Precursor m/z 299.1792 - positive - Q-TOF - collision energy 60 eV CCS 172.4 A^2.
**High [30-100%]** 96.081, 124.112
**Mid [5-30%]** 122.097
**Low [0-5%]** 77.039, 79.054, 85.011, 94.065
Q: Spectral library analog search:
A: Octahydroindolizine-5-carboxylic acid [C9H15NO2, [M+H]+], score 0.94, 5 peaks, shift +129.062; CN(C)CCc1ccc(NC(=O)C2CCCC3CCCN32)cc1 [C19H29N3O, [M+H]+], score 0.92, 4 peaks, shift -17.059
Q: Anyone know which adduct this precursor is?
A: [M+H]+
Q: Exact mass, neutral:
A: 298.1715
Q: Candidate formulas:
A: C13H20F2N6 (+0.6 ppm), C15H26N2O2S (+1.4 ppm), C12H25ClF2N4 (-5.6 ppm), C17H27ClO2 (+6.6 ppm), C12H28Cl2N4 (+9.5 ppm); 21 CHNOPSFCl formulas within 10 ppm
Q: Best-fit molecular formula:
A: C15H26N2O2S
Q: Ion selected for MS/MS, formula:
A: C15H27N2O2S+
Q: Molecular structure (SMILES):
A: O=C(NC1(CO)CCSCC1)C1CCCC2CCCN21
